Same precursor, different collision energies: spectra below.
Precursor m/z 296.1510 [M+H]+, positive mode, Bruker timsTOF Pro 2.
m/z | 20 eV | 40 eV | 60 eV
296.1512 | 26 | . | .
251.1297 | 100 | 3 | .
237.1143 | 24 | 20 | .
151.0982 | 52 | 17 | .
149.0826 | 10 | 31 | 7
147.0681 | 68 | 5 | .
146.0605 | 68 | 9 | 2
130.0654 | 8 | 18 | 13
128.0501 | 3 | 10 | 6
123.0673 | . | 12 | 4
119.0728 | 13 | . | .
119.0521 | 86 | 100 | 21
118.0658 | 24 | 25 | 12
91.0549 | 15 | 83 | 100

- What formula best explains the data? C16H17N5O
- What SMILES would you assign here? CCc1nn(C)c2[nH]nc(NC(=O)C3Cc4ccccc43)c12
- Name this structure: N-{4-ethyl-6-methyl-1H,6H-[1,2]diazolo[3,4-c]pyrazol-3-yl}bicyclo[4.2.0]octa-1,3,5-triene-7-carboxamide
